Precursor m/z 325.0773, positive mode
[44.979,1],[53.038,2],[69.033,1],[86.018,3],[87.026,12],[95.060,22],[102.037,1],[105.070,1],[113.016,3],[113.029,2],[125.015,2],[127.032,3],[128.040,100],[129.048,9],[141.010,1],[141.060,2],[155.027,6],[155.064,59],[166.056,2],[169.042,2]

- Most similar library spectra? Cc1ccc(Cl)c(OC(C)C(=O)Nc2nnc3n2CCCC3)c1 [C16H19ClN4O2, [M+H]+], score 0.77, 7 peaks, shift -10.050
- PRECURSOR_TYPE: [M+H]+
- Molecular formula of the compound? C15H17ClN2O2S
- What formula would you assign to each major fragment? 155.064 C7H11N2S+; 155.027 C6H7N2OS+; 129.048 C5H9N2S+; 128.040 C5H8N2S+; 127.032 C5H7N2S+; 113.016 C4H5N2S+
- Proposed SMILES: s1c(NC(=O)C(C)Oc2ccc(Cl)cc2C)nc(C)c1C
- Instrument: Orbitrap ID-X
- CE: NCE 60
